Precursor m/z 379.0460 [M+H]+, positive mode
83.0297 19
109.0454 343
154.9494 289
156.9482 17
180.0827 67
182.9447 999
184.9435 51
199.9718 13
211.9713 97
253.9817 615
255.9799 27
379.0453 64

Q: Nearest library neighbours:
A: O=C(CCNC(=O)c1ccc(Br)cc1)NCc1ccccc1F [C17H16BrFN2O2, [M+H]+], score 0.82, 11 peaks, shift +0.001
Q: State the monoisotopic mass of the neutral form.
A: 378.0379
Q: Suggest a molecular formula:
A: C17H16BrFN2O2
Q: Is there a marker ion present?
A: 109.0454 = fluorobenzyl
Q: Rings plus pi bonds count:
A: 10
Q: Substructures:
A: amide, benzene ring, aryl fluoride, aryl bromide
Q: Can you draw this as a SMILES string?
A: O=C(CCNC(=O)c1ccc(Br)cc1)NCc1ccc(F)cc1
Q: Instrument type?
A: Bruker timsTOF Pro 2
Q: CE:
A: stepped 20/40/60 eV
Q: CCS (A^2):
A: 188.4
